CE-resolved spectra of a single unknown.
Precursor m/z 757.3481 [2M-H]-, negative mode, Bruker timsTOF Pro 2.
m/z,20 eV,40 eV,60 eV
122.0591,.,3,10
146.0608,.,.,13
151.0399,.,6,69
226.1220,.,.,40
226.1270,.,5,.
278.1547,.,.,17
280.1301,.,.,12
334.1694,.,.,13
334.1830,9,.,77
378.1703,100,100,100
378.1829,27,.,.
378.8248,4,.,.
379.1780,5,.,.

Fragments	378.1703 C23H24NO4-; 334.1830 C22H24NO2-; 278.1547 C19H20NO-; 226.1220 C15H16NO-; 151.0399 C8H7O3-; 146.0608 C9H8NO-
Formula	C23H25NO4
Smiles	O=C(Nc1cccc(COCCc2ccccc2)c1)C1CC2(C1)CC2C(=O)O
